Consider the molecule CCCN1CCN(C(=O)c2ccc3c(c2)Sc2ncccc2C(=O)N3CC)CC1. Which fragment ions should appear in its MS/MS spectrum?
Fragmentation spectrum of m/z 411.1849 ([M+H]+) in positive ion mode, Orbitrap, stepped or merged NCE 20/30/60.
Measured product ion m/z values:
strong (>30%): 227.027 283.054 411.185
medium (5-30%): 184.021 212.017 251.081 255.022 255.058
weak (<5%): 127.123 155.118 199.032 200.016 202.032 227.064 368.143
